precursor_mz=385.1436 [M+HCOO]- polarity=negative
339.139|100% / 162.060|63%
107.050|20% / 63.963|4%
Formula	C16H24N2O4S
Precursor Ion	C17H25N2O6S-
Smiles	Cc1cccc(OCCNC(=O)N2CCC(C)S(=O)(=O)CC2)c1
Instrument	Bruker timsTOF Pro 2
Collision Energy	20/40/60 eV combined
Ccs	189.7
